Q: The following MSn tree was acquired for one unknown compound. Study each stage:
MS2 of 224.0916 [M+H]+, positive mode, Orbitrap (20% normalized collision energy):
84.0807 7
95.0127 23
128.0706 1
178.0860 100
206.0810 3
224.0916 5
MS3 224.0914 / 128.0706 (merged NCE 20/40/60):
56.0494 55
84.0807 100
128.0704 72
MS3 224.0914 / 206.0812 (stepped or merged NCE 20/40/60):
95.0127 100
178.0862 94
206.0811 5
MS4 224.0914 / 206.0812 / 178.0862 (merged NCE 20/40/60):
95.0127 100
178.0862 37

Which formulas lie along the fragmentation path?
C11H14NO4+, minus C5H4O2 gives C6H10NO2+
C11H14NO4+, minus H2O gives C11H12NO3+, minus CO gives C10H12NO2+
{"formula": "C11H13NO4", "smiles": "O=C(O)C1CCCCN1C(=O)c1ccco1"}
